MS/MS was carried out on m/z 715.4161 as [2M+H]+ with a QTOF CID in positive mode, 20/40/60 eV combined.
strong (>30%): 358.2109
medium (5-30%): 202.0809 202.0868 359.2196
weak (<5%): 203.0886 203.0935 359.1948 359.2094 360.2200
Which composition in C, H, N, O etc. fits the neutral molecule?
C20H27N3O3
Elucidated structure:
C1CC(=O)N(Cc2ccc(C(=O)N3CCC(N4CCOCC4)C3)cc2)C1
